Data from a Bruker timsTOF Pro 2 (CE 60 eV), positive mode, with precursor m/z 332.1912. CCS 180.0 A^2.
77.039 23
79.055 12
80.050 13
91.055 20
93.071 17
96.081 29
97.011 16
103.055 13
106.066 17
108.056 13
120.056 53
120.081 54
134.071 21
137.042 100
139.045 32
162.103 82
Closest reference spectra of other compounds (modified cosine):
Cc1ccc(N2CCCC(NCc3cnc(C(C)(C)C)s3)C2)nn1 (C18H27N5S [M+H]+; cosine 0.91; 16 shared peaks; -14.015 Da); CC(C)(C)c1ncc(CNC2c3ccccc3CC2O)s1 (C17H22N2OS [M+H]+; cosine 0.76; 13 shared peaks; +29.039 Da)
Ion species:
[M+H]+
Which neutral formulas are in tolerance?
C18H31Cl2N (+1.7 ppm), C17H25N5S (+2.6 ppm), C11H27F2N5O2S (-4.3 ppm), C17H22FN5O (+9.3 ppm); 23 CHNOPSFCl formulas within 10 ppm
Candidate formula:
C17H25N5S
Formula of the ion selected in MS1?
C17H26N5S+
What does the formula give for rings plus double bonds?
8
Groups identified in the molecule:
secondary amine, pyrrolidine, thiazole
Which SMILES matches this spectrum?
CC(C)(C)c1ncc(CNCC2CCCN2c2cccnn2)s1
Identity:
[(2-tert-butyl-1,3-thiazol-5-yl)methyl]({[1-(pyridazin-3-yl)pyrrolidin-2-yl]methyl})amine
